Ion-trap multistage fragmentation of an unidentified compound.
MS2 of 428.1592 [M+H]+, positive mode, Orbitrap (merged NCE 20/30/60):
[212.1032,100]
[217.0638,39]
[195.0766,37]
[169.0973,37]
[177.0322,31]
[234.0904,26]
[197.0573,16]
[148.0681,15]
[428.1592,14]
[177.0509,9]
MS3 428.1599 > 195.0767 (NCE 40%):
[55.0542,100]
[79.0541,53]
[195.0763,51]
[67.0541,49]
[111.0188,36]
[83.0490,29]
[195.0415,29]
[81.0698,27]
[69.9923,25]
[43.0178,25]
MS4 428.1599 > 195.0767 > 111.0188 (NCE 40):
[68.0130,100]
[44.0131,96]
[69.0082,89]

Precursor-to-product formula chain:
C20H22F4N3O3+ -(C11H11F4N)-> C9H11N2O3+ -(C5H8O)-> C4H3N2O2+
{"formula": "C20H21F4N3O3", "smiles": "O=C(NCC1(c2cc(F)cc(C(F)(F)F)c2)CC1)Nc1cc(C2CCOCC2)on1"}
